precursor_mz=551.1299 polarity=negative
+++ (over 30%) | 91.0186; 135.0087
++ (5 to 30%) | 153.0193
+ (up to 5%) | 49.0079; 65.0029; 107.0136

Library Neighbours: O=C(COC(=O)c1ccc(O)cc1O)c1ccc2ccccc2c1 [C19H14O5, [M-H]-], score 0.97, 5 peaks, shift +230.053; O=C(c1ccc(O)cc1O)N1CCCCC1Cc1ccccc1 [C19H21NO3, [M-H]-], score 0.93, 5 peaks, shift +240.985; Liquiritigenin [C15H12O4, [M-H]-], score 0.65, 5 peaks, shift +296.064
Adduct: [M-H]-
Formula: C28H23ClF2N4O4
Class: Anilides
Smiles: Cc1cnc(Cl)nc1-c1ccc(N(Cc2ccc(CNC(=O)C(F)F)cc2)C(=O)c2ccc(O)cc2O)cc1
Instrument: Orbitrap ID-X
Collision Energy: NCE 60%
